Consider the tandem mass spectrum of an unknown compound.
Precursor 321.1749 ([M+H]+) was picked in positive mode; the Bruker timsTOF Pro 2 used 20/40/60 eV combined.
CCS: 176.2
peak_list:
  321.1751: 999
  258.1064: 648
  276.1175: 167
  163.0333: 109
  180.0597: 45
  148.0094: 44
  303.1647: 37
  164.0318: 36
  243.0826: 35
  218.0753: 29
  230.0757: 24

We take [M+H]+, so the intact neutral weighs 321.1749 - 1.0073 = 320.1676 Da.
26 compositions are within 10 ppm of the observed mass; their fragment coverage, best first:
C16H24N4OS +1.7 ppm, 97%
C14H26FN2O3P +3.5 ppm, 97%
C11H24F4N4S +5.8 ppm, 74%
Fragment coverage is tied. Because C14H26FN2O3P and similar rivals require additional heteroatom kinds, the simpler C16H24N4OS is chosen (+1.7 ppm; RDBE 7).
Observed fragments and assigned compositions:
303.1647 C16H23N4S+, loss of water (H2O)
276.1175 C14H18N3OS+, loss of dimethylamine or ethylamine (C2H7N)
258.1064 C14H16N3S+, loss of C2H9NO
180.0597 C8H10N3S+, loss of C8H15NO
163.0333 C8H7N2S+, loss of C8H18N2O
148.0094 C7H4N2S+, loss of C9H21N2O
Conclusion: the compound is CCc1cc2c(N3CCCC(O)(CN(C)C)C3)ncnc2s1, formula C16H24N4OS.
